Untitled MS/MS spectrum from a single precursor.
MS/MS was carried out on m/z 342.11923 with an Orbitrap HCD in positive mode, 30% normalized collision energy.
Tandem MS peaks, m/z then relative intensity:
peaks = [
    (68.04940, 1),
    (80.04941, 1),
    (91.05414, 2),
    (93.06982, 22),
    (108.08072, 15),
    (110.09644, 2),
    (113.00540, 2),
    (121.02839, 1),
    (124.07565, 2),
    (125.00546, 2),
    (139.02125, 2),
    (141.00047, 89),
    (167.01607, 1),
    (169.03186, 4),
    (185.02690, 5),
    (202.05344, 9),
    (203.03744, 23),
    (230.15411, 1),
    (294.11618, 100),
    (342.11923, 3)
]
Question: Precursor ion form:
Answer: [M+H]+
Question: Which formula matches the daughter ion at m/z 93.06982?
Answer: C7H9+
Question: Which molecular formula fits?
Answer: C16H23NO3S2
Question: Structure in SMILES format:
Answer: CCOc1ccccc1S(=O)(=O)N1C2CCC1CC(SC)C2
